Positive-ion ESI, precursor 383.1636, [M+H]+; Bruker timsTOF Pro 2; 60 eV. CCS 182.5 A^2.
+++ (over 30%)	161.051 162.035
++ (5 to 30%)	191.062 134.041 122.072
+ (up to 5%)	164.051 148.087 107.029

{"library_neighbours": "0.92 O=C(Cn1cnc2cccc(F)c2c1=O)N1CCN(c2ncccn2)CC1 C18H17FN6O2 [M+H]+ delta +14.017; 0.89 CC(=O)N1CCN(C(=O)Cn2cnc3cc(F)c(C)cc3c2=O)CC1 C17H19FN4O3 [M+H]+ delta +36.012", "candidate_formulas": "C18H24ClFN4O2 (-2.2 ppm), C19H19FN6O2 (+2.5 ppm), C15H27FN2O6S (-2.8 ppm); 105 CHNOPSFCl formulas within 10 ppm", "formula": "C19H19FN6O2", "fragments": "191.062 C10H8FN2O+; 162.035 C9H5FNO+; 161.051 C9H6FN2+; 148.087 C8H10N3+; 122.072 C6H8N3+", "smiles": "Cc1cc2c(=O)n(CC(=O)N3CCN(c4ncccn4)CC3)cnc2cc1F", "name": "7-fluoro-6-methyl-3-{2-oxo-2-[4-(pyrimidin-2-yl)piperazin-1-yl]ethyl}-3,4-dihydroquinazolin-4-one"}
